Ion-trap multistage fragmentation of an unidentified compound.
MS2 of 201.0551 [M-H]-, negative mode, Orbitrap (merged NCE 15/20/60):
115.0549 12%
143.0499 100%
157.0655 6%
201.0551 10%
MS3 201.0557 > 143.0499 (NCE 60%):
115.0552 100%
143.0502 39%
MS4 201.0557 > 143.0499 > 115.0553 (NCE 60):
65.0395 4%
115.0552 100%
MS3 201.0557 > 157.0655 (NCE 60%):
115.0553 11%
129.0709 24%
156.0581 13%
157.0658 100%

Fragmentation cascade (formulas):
C12H9O3- -(C2H2O2)-> C10H7O- -(CO)-> C9H7-
C12H9O3- -(CO2)-> C11H9O-
Question: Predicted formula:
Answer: C12H10O3
Question: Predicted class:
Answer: Benzenoids > Benzene and substituted derivatives > Phenoxyacetic acid derivatives
Question: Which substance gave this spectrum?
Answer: 2-Naphthoxyacetic acid
Question: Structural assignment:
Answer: c1c(OCC(=O)O)ccc2ccccc12
